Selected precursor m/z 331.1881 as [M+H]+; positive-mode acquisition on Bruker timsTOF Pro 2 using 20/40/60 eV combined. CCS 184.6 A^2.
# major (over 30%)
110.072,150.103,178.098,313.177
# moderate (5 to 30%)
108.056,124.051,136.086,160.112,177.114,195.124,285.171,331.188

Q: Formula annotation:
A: C16H22N6O2
Q: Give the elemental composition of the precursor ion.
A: C16H23N6O2+
Q: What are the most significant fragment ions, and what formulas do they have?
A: 313.177 C16H21N6O+; 178.098 C9H12N3O+; 150.103 C8H12N3+; 110.072 C5H8N3+; 108.056 C5H6N3+
Q: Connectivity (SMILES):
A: n1nn(C2CCCN(c3ccn(C)n3)C2=O)cc1CC1(O)CCC1
Q: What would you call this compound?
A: 3-{4-[(1-hydroxycyclobutyl)methyl]-1H-1,2,3-triazol-1-yl}-1-(1-methyl-1H-pyrazol-3-yl)piperidin-2-one
